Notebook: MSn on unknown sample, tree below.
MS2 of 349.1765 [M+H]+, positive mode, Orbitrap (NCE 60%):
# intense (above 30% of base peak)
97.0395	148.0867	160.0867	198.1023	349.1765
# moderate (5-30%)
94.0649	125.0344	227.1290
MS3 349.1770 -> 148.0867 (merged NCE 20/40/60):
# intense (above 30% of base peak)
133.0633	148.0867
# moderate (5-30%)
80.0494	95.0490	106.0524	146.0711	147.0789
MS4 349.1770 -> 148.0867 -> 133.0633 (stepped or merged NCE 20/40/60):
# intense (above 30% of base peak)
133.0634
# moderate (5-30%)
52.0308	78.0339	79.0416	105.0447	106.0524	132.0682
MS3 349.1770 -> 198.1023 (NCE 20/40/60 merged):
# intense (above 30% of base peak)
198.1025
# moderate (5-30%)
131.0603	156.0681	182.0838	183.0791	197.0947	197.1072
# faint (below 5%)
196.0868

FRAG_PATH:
C19H21N6O+ -(C11H11N3O)-> C8H10N3+ -(CH3)-> C7H7N3+
C19H21N6O+ -(C7H9N3O)-> C12H12N3+
{"formula": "C19H20N6O", "smiles": "Cn1c(N2CC3CN(C(=O)c4cnccn4)CC3C2)nc2ccccc21"}
